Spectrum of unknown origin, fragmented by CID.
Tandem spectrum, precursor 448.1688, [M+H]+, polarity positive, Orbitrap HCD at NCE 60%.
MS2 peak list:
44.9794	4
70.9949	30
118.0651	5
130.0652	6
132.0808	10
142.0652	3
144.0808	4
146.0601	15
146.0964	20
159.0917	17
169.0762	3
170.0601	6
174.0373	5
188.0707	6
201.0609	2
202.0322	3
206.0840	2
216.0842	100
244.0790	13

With [M+H]+ as the ion type, we get M = 448.1688 - 1.0073 = 447.1615.
Formula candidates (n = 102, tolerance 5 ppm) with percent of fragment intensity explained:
C25H25N3O3S -0.3 ppm, 100%
C15H23F2N9O3S +0.6 ppm, 100%
C20H26ClN7OS +1.6 ppm, 100%
Parsimony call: C25H25N3O3S (-0.3 ppm, RDBE 15) beats C15H23F2N9O3S, which covers the fragments equally but needs more heteroatom kinds.
Major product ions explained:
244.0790 C14H14NOS+, loss of C11H12N2O2
216.0842 C13H14NS+, loss of C12H12N2O3
159.0917 C10H11N2+, loss of C15H15NO3S; tryptophan immonium
146.0964 C10H12N+, loss of C15H14N2O3S
132.0808 C9H10N+, loss of C16H16N2O3S
Annotated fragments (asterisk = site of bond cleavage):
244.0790 *C(=O)Cc1csc(-c2ccc(C(C)C)cc2)n1
216.0842 *Cc1csc(-c2ccc(C(C)C)cc2)n1
159.0917 *NC(*)Cc1c[nH]c2ccccc12
146.0964 *C(*)Cc1c[nH]c2ccccc12
The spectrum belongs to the C25H25N3O3S compound CC(C)c1ccc(-c2nc(CC(=O)NC(Cc3c[nH]c4ccccc34)C(=O)O)cs2)cc1.
WARNING: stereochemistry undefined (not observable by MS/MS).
